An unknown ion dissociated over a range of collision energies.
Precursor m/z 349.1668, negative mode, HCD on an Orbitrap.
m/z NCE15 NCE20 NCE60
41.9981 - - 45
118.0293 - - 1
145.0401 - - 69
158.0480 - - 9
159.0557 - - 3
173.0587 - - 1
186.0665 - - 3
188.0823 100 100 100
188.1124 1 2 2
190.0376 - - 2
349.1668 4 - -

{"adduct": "[M-H]-", "formula": "C20H22N4O2", "smiles": "Cc1cccc(CCNC(=O)N(C)Cc2nc3ccccc3c(=O)[nH]2)c1"}
